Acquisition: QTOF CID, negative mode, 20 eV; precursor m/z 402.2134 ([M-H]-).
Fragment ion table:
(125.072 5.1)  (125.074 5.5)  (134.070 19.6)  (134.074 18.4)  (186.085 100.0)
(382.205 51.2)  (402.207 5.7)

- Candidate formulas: C18H28F3N5O2 (+2.9 ppm), C20H34FNO4S (+3.5 ppm), C13H35ClN7O3P (-5.1 ppm), C16H36F2N3O2PS (-6.7 ppm); 64 CHNOPSFCl formulas within 10 ppm
- So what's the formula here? C18H28F3N5O2
- SMILES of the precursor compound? N1(C(=O)C(C)C)CCC(NC(=O)NC(c2c(C)nn(C)c2C)C(F)(F)F)CC1
